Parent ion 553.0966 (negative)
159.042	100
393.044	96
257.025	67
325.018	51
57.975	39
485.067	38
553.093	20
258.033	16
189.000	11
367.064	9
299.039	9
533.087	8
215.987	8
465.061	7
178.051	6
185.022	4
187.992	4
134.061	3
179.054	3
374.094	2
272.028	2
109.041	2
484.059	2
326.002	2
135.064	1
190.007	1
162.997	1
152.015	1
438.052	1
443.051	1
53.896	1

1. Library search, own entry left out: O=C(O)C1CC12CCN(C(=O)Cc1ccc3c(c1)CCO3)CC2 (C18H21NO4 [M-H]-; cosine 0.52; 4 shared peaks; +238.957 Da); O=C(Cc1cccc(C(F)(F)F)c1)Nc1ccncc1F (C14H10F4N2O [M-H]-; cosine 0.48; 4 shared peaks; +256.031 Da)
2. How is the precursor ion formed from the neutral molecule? [M-H]-
3. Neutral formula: C27H18F4N4O3S
4. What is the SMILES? N#Cc1c(Oc2ccc(F)c(NC(=O)Cc3cccc(C(F)(F)F)c3)c2)ccc2nc(NC(=O)C3CC3)sc12
5. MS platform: Orbitrap ID-X
6. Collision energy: NCE 45%
